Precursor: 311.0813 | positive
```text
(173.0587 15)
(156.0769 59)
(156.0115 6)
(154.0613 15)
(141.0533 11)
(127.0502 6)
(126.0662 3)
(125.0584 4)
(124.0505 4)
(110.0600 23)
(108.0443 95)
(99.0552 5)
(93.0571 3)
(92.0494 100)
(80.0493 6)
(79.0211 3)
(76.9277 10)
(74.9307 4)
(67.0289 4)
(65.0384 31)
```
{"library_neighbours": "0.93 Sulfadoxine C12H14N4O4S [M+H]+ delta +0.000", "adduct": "[M+H]+", "formula": "C12H14N4O4S", "fragments": "156.0769 C6H10N3O2+, 154.0613 C6H8N3O2+, 141.0533 C5H7N3O2+, 127.0502 C5H7N2O2+, 92.0494 C6H6N+", "smiles": "COc1cc(NS(=O)(=O)c2ccc(N)cc2)nc(OC)n1", "name": "sulfadimethoxine", "instrument": "Orbitrap ID-X", "collision_energy": "NCE 60"}
